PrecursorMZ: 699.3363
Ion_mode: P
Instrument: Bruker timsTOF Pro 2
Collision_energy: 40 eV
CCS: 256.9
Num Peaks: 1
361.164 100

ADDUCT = [2M+Na]+
NEUTRAL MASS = 338.1743
FORMULA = C19H22N4O2
FRAGMENTS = 361.164 C19H22N4NaO2+
